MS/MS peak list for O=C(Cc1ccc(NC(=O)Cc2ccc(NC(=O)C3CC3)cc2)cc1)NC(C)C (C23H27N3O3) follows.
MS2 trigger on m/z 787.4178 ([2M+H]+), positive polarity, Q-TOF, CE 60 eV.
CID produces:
m/z:
106.0654,193.1335,239.1191,261.1615,266.1283,267.1135,284.1400,307.1448,326.1873,394.2143
rel. int.:
16,3,4,7,3,13,6,13,100,10
annotation:
C7H8N+,C11H17N2O+,C15H15N2O+,-,C16H16N3O+,C16H15N2O2+,C16H18N3O2+,C19H19N2O2+,C19H24N3O2+,C23H28N3O3+
